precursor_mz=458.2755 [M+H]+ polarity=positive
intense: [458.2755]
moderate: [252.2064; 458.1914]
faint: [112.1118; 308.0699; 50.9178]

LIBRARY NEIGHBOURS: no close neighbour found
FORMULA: C24H35N5O4
FRAGMENTS: 252.2064 C14H26N3O+
SMILES: CCN1CCCC1CNC(=O)C1CCN(Cc2nc(-c3ccc(OC)c(OC)c3)no2)CC1
INSTRUMENT: Orbitrap ID-X
COLLISION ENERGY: NCE 20%
